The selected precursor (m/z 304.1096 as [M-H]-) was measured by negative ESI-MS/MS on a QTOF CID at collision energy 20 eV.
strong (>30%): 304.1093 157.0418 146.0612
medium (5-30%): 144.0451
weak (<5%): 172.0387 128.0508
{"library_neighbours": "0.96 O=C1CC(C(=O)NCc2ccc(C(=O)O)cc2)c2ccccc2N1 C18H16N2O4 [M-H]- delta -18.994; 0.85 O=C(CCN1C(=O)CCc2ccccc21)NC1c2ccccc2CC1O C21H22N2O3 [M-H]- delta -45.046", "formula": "C18H15N3O2", "rdbe": "13", "smiles": "O=C1CC(C(=O)Nc2ccc3[nH]ccc3c2)c2ccccc2N1"}
